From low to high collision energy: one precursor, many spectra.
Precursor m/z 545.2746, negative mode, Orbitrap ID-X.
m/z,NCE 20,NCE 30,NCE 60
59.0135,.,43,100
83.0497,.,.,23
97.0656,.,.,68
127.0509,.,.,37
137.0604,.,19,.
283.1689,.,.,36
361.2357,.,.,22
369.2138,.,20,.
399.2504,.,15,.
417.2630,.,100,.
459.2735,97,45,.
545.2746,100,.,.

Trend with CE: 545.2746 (C30H41O9-) dominant early, 59.0135 (C2H3O2-) dominant late.
Adduct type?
[M-H]-
Peak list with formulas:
459.2735 C27H39O6-; 417.2630 C25H37O5-; 137.0604 C8H9O2-; 97.0656 C6H9O-; 83.0497 C5H7O-; 59.0135 C2H3O2-
Formula:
C30H42O9
Likely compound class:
Triterpenoids
What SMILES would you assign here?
C12CC(O)C3(C)C(CCC4(C)C(C5=CC(=O)OC5O)CC5OC543)C1(C)C(OC(C)=O)CC(OC(C)=O)C2(C)C
